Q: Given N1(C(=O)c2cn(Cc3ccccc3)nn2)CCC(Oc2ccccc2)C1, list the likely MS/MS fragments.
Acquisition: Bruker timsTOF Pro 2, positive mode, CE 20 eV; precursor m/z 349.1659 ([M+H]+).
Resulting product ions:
[
70.065,8
91.054,73
119.050,13
147.081,20
158.061,96
160.076,100
162.056,35
164.108,13
172.112,9
173.060,13
190.087,37
200.131,21
216.102,7
252.103,12
321.159,35
349.166,74
]
CCS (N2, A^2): 188.7
